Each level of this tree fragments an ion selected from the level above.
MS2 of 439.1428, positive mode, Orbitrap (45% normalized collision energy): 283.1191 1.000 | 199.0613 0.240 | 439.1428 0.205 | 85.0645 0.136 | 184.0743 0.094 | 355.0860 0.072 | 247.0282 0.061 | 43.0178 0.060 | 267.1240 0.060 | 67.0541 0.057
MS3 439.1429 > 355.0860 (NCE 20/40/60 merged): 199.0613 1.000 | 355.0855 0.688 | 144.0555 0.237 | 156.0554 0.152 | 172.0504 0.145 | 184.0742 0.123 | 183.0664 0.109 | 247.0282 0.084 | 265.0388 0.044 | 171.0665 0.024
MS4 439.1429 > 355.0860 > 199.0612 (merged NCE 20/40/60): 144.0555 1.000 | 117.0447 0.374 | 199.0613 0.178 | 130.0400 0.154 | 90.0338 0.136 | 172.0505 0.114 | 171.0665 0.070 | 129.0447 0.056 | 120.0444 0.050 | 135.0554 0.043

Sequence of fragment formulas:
C22H23N4O4S+ -(C5H8O)-> C17H15N4O3S+
- Give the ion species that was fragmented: [M+H]+
- Formula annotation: C22H22N4O4S
- Molecular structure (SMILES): COc1ccc(S(=O)(=O)c2c(N)n(CC3CCCO3)c3nc4ccccc4nc23)cc1
